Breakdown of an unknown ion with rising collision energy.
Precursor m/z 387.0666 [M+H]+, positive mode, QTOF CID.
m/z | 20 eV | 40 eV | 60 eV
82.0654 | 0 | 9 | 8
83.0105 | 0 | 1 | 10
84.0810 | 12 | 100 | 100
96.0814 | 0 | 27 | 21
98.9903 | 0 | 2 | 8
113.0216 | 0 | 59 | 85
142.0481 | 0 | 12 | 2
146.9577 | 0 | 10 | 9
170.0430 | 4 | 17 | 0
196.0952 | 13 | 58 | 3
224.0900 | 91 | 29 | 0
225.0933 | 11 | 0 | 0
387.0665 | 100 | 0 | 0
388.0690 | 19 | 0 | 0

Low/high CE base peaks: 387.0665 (C13H18F3N2O4S2+) / 84.0810 (C5H10N+).
For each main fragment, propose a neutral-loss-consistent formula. 196.0952 C8H13F3NO+, 142.0481 C4H7F3NO+, 113.0216 C3H4F3O+, 96.0814 C6H10N+, 84.0810 C5H10N+, 83.0105 C2H2F3+
Which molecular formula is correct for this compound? C13H17F3N2O4S2
Propose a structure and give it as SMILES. O=C(COCC(F)(F)F)N1CCC(NS(=O)(=O)c2cccs2)CC1
